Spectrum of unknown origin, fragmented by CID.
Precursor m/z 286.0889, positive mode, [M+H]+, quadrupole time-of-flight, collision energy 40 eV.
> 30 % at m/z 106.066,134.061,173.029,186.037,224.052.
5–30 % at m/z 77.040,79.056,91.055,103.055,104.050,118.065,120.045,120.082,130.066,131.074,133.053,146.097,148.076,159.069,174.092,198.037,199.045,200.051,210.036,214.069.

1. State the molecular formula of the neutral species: C13H13F2NO4
2. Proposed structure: C=CCOC(C)C(=O)Nc1ccc2c(c1)OC(F)(F)O2
